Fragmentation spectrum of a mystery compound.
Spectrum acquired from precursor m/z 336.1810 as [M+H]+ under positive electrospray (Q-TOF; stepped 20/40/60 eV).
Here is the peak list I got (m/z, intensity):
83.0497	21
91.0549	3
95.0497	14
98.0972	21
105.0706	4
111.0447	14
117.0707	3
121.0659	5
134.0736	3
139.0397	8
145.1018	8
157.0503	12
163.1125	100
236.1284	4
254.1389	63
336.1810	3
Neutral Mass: 335.1733
Precursor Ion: C18H26NO5+
Fragments: 254.1389 C13H20NO4+; 163.1125 C11H15O+; 98.0972 C6H12N+
Formula: C18H25NO5
Rdbe: 7
Groups: amide; alcohol; piperidine; furan
Smiles: Cc1ccc(C2CC(C)CCN2C(=O)C2=CC(O)C(O)C(O)C2)o1
